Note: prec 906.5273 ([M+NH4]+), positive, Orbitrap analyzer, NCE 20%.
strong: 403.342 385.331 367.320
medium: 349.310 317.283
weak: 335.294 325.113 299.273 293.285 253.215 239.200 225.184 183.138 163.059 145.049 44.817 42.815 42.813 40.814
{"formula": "C41H76O20", "class": "Fatty acyl glycosides", "groups": "ester; alcohol; methoxy; glycoside; long alkyl chain", "smiles": "COC(=O)CC(CCCCCCCCCCCC(CCCCCC(C)OC1OC(CO)C(O)C(O)C1O)OC1OC(CO)C(O)C(O)C1O)OC1OC(CO)C(O)C(O)C1O"}
